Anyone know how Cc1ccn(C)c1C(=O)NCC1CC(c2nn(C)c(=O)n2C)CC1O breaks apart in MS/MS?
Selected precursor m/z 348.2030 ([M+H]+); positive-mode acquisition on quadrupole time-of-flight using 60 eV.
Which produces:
abundant [>30%]: 122.061. less abundant [5-30%]: 94.066 / 93.058 / 77.039. low abundance [<5%]: 96.082 / 78.034.
Ion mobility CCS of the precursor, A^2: 189.8
